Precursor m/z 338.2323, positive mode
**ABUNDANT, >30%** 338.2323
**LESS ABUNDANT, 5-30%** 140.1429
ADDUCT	[M+H]+
FORMULA	C19H31NO4
PRECURSOR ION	C19H32NO4+
FRAGMENTS	140.1429 C9H18N+
SMILES	COc1cccc(OC)c1OCCOCCN1CC(C)CC(C)C1
NAME	1-[2-[2-(2,6-dimethoxyphenoxy)ethoxy]ethyl]-3,5-dimethylpiperidine
INSTRUMENT	Orbitrap ID-X
COLLISION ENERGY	20% (normalized)
